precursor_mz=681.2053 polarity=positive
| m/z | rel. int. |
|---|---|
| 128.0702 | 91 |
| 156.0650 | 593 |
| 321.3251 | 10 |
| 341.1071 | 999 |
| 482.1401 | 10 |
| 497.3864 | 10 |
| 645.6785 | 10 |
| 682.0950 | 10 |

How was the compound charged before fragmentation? [2M+H]+. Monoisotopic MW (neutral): 340.0990. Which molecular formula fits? C16H18ClFN2O3. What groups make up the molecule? amide; alcohol; benzene ring; pyrrolidine; aryl fluoride; aryl chloride. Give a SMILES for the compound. c12cc(F)cc(Cl)c1CCN(C(=O)C1CC(O)CN1C(C)=O)C2. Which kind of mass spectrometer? Bruker timsTOF Pro 2. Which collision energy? 20 eV. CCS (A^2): 229.1.
